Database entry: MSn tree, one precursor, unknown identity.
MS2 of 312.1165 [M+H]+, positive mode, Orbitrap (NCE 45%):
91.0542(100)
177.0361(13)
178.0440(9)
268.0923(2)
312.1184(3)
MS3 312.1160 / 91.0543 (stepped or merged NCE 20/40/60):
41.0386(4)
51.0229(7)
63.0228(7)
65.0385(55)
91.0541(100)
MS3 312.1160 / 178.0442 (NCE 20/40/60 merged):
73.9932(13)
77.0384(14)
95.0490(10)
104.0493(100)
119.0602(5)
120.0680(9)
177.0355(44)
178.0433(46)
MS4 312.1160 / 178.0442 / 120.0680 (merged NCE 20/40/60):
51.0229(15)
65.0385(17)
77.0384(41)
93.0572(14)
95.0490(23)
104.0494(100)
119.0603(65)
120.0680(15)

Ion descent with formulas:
C17H18N3OS+, minus C10H11N3OS gives C7H7+
C17H18N3OS+, minus C9H10O gives C8H8N3S+
Q: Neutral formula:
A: C17H17N3OS
Q: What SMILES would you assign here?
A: OCCn1c(SCc2ccccc2)nnc1-c1ccccc1
